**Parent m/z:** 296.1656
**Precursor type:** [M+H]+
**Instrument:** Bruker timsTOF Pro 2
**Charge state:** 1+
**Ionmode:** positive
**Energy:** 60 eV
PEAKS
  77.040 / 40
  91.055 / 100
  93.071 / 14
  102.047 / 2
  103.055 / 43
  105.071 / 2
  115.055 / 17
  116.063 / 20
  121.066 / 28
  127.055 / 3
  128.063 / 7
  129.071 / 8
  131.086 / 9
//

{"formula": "C19H21NO2", "groups": "amide, phenol, benzene ring, pyrrolidine", "smiles": "c1ccccc1C1CCCN1C(=O)C(C)c1cccc(O)c1"}
